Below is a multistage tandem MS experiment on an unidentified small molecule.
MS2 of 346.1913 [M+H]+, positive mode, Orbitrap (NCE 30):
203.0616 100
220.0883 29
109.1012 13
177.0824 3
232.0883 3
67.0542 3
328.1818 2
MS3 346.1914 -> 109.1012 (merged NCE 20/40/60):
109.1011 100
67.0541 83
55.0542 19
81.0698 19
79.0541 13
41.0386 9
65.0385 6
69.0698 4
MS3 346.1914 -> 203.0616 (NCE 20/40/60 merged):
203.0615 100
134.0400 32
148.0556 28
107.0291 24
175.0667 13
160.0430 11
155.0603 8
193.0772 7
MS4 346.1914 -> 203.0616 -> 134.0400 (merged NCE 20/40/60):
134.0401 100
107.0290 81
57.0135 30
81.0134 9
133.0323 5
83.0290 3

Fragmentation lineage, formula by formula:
C19H25FN3O2+ -(C11H12FN3O2)-> C8H13+
C19H25FN3O2+ -(C8H17NO)-> C11H8FN2O+ -(C3H3NO)-> C8H5FN+
Deduce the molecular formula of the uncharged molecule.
C19H24FN3O2
Structure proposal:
Cn1cc(-c2ccc(F)c(C(=O)NCC3(C)CCCCC3O)c2)cn1
